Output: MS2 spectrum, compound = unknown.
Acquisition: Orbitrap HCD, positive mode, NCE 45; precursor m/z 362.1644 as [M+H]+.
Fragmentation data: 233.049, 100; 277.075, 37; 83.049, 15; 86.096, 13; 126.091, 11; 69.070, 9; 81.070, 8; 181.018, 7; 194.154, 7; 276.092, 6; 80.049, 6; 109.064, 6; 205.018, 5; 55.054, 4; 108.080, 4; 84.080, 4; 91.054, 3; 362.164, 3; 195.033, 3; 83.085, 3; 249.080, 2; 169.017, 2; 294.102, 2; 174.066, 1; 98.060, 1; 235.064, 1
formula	C17H23N5O2S
smiles	O=C(CC1CCN(c2nnc(-c3ccon3)s2)CC1)NC1CCCC1
